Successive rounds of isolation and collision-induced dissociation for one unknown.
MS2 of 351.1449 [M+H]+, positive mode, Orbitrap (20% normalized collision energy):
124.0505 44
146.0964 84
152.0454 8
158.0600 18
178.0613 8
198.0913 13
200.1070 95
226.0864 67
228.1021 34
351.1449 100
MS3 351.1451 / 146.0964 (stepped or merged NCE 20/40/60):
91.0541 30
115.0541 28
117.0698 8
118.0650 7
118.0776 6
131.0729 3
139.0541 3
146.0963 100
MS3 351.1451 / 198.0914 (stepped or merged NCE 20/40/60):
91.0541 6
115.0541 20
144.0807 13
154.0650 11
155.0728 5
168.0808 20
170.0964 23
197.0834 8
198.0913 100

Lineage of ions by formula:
C19H19N4O3+, minus C9H7N3O3 gives C10H12N+
C19H19N4O3+, minus C6H7N3O2 gives C13H12NO+
FORMULA: C19H18N4O3
SMILES: Cc1nc(-c2noc(C3CC(=O)N(c4ccc5c(c4)CCC5)C3)n2)co1
